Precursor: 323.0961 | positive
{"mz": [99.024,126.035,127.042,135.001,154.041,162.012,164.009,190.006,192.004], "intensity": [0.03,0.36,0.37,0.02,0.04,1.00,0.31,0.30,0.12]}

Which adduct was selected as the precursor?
[M+H]+
Formula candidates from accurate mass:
C17H20ClO2P (-0.4 ppm), C16H16ClFN2O2 (+1.2 ppm), C9H18F3N2O5P (-5.3 ppm), C14H15ClF4N2 (+8.8 ppm); 70 CHNOPSFCl formulas within 10 ppm
Predicted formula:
C16H16ClFN2O2
Assign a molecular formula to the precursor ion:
C16H17ClFN2O2+
Exercise: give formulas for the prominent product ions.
126.035 C6H5FNO+
Substructures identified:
amide; alcohol; benzene ring; pyridine; piperidine; aryl chloride
Translate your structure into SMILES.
O=C(c1ccc(Cl)c2cccnc12)N1CCCC(F)(CO)C1
Which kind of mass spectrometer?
Bruker timsTOF Pro 2
Which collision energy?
60 eV
CCS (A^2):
168.2
